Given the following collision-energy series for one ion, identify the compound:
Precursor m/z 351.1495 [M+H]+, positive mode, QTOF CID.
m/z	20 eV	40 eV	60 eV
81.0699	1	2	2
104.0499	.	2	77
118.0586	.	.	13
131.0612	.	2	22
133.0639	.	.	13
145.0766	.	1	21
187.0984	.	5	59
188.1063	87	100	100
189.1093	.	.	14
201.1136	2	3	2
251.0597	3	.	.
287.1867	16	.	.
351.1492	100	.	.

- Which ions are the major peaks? 187.0984 C10H11N4+
- So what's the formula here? C16H22N4O3S
- Molecular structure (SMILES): CCc1n[nH]c(-c2ccccc2NS(=O)(=O)CC2CCCCO2)n1
